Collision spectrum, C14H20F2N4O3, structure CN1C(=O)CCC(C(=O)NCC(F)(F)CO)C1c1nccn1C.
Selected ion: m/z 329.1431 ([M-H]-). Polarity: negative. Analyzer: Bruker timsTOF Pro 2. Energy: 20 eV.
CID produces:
<mz>309.138 329.143 218.094 259.121 271.119 272.121 252.114 289.132 252.120 232.109 235.120 229.111</mz>
<intensity>100 98 33 20 11 8 6 4 4 3 2 2</intensity>
<assignment>"C14H18FN4O3-" "C14H19F2N4O3-" "C11H12N3O2-" "" "C14H15N4O2-" "C12H16F2N3O2-" "C12H15FN3O2-" "C14H17N4O3-" "" "C12H14N3O2-" "C11H15N4O2-" ""</assignment>
CCS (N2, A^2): 171.8
